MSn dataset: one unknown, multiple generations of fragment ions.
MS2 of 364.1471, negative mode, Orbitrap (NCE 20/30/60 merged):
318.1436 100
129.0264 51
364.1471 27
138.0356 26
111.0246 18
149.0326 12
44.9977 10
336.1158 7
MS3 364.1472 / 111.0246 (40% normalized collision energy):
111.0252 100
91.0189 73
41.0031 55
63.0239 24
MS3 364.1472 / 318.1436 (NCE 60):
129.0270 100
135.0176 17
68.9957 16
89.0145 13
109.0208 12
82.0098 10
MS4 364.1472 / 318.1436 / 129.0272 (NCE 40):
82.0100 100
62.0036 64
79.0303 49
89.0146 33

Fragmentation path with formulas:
C21H19FN3O2-, minus C15H15N3O gives C6H4FO-
C21H19FN3O2-, minus CH2O2 gives C20H17FN3-
Which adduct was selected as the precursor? [M-H]-
From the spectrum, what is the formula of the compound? C21H20FN3O2
Any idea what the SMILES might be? Cc1nn(CC(=O)NC2CCOc3ccc(F)cc32)cc1-c1ccccc1
